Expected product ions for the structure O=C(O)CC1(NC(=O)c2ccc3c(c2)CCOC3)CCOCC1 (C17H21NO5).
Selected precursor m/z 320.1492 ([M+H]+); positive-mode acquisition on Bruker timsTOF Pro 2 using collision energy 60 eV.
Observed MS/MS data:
strong (>30%): 77.039 [C6H5+] 103.055 [C8H7+] 105.071 [C8H9+] 133.066 [C9H9O+] 161.060 [C10H9O2+]
medium (5-30%): 79.055 [C6H7+] 91.055 [C7H7+] 131.050 [C9H7O+]
